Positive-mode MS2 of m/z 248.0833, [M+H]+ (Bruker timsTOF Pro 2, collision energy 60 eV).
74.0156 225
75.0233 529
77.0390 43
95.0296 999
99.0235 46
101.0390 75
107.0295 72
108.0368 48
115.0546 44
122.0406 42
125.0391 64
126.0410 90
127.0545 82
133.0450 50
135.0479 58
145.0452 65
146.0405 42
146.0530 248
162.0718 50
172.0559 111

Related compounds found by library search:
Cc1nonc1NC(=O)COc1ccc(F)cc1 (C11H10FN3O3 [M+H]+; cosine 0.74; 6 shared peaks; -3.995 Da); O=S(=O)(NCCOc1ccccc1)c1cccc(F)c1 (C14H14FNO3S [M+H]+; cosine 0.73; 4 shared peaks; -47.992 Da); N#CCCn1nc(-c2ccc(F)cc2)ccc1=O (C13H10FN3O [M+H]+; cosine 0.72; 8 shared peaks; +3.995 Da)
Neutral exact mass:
247.0757
What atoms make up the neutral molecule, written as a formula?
C12H10FN3O2
Functional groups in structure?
carboxylic acid, benzene ring, aryl fluoride
Putative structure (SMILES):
O=C(O)c1nnn(-c2cccc(F)c2)c1C1CC1
